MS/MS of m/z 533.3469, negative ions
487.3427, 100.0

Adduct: [M+HCOO]-
Formula: C30H48O5
Class: Lipids and lipid-like molecules > Prenol lipids
Groups: carboxylic acid; alcohol
Name: Orthosphenic acid
Smiles: CC1C23CCC4C(C)(CCC5(C)C6CC(C)(C(=O)O)CCC6(C)CCC45C)C2CC(O)C1(O)OC3
Main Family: Celastraceae
Instrument: Orbitrap ID-X
Collision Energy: NCE 15/20/60 merged
